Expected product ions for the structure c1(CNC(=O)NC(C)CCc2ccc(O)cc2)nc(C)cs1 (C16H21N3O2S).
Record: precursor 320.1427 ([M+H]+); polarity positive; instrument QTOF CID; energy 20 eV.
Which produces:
<peaks>
  112.022:44
  129.049:100
  155.028:23
  166.123:11
  320.144:3
</peaks>
Collision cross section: 171.4
